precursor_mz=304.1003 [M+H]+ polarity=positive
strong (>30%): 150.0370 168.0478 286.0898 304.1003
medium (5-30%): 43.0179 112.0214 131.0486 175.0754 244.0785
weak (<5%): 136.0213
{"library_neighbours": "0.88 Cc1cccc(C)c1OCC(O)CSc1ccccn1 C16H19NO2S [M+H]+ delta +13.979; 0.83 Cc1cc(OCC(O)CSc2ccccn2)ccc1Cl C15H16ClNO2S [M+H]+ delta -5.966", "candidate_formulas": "C16H17NO3S (+0.4 ppm), C11H18ClN5OS (+3.2 ppm), C11H12F3N5O2 (-4.2 ppm); 23 CHNOPSFCl formulas within 5 ppm", "formula": "C16H17NO3S", "fragments": "286.0898 C16H16NO2S+, 168.0478 C8H10NOS+, 150.0370 C8H8NS+", "neutral_losses": "H2O (water) to 286.0898", "smiles": "CC(=O)c1ccc(OCC(O)CSc2ccccn2)cc1", "instrument": "Orbitrap ID-X", "collision_energy": "NCE 20%"}
